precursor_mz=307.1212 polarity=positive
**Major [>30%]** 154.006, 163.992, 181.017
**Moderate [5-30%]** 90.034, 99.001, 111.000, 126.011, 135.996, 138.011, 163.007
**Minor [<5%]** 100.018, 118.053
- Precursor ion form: [M+H]+
- Candidate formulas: C16H19ClN2O2 (+1.4 ppm), C9H16ClFN8O (+6.4 ppm), C9H21F3N4S2 (-6.7 ppm), C14H18ClF3N2 (+9.4 ppm), C9H18N6O4S (+9.5 ppm); 45 CHNOPSFCl formulas within 10 ppm
- What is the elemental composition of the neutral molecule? C16H19ClN2O2
- Determine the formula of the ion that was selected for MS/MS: C16H20ClN2O2+
- Peak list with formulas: 181.017 C8H6ClN2O+; 163.992 C8H3ClNO+; 163.007 C8H4ClN2+
- Best-matching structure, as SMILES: CC1CCC(O)(Cn2cnc3cc(Cl)ccc3c2=O)CC1
- Instrument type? Bruker timsTOF Pro 2
- Which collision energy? 60 eV
- CCS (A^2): 171.9
